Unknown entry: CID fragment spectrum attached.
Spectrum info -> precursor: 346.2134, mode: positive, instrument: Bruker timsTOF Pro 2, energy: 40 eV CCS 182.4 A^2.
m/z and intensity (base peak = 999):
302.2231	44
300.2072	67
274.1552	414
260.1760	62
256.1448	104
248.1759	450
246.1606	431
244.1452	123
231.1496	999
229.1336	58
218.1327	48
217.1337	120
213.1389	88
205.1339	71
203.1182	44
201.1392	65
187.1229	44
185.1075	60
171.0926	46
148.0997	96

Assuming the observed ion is [M+H]+, M is 346.2134 - 1.0073 = 345.2061 Da.
Neutral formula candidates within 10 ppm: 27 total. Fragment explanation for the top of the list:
C10H29FN7O3P +2.2 ppm, 97%
C19H27N3O3 +2.6 ppm, 99%
C9H25F2N9O3 +3.7 ppm, 97%
Result: C19H27N3O3 (+2.6 ppm, RDBE 8). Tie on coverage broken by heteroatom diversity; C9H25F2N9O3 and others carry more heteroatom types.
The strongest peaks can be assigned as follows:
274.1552 C15H20N3O2+, loss of C4H8O
256.1448 C15H18N3O+, loss of C4H10O2
248.1759 C14H22N3O+, loss of C5H6O2
246.1606 C14H20N3O+, loss of C5H8O2
244.1452 C14H18N3O+, loss of C5H10O2
231.1496 C14H19N2O+, loss of C5H9NO2
217.1337 C13H17N2O+, loss of C6H11NO2
Record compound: cyclopropylmethyl 4-[4-(oxan-4-yl)pyrimidin-2-yl]piperidine-1-carboxylate [C19H27N3O3] O=C(OCC1CC1)N1CCC(c2nccc(C3CCOCC3)n2)CC1
